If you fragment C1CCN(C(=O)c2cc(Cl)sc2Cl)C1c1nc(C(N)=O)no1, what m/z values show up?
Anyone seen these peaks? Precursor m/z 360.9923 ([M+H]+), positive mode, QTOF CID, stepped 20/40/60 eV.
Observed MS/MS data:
peak_mz: [106.9462, 112.0758, 119.0854, 134.0823, 150.9178, 178.9127, 247.9692]
i: [15, 2, 2, 2, 14, 100, 16]
ann: [null, null, null, null, "C4HCl2S+", "C5HCl2OS+", "C9H8Cl2NOS+"]
